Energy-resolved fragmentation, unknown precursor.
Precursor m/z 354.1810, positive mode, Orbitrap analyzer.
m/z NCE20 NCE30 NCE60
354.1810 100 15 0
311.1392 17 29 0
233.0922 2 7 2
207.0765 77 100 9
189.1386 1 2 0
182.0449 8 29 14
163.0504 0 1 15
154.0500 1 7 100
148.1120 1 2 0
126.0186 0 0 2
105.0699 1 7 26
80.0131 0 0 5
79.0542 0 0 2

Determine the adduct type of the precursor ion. [M+H]+. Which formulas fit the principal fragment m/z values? 311.1392 C18H19N2O3+; 207.0765 C10H11N2O3+; 163.0504 C8H7N2O2+; 105.0699 C8H9+. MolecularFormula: C20H23N3O3. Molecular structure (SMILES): O1CCOc2nc(C(=O)N3CCN(CCc4ccccc4)CC3)ccc21.
